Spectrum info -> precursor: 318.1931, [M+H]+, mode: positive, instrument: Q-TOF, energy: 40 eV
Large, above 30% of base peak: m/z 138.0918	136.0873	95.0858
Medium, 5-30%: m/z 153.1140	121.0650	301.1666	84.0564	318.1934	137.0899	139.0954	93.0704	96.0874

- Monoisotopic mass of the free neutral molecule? 317.1852
- Which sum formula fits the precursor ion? C16H24N5O2+
- Main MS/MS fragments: 153.1140 C7H13N4+, 138.0918 C8H12NO+, 136.0873 C7H10N3+, 121.0650 C8H9O+, 95.0858 C7H11+
- Can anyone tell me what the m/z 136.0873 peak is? C7H10N3+
- What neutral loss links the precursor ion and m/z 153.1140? C9H11NO2
- Candidate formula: C16H23N5O2
- How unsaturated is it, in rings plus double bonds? 8
- Groups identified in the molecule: amide; lactam; pyrrolidine
- Structure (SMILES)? Cc1nc(C2CCCN2C(=O)C23CCCCC2NC(=O)C3)n[nH]1
